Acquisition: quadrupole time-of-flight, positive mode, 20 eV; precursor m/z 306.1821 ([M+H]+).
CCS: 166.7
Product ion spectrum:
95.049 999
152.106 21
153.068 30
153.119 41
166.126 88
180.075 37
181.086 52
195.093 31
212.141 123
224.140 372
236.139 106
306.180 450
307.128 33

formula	C16H23N3O3
smiles	Cc1ccc(CN(Cc2cc(=O)n(C)c(=O)n2C)C(C)C)o1
